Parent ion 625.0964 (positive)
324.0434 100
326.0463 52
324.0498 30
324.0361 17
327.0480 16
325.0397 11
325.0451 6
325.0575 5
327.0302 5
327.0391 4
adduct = [2M+Na]+
formula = C13H16ClNO3S
instrument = Bruker timsTOF Pro 2
collision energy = 60 eV
ccs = 228.2
